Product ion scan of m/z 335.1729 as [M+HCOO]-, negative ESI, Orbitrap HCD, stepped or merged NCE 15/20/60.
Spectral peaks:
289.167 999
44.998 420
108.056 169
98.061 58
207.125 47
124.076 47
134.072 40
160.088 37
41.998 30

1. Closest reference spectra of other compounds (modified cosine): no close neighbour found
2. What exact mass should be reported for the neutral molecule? 290.1743
3. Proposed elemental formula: C15H22N4O2
4. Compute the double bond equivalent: 7
5. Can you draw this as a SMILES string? Cc1nccc(NC2COCCC2NC(=O)C2CC2C)n1
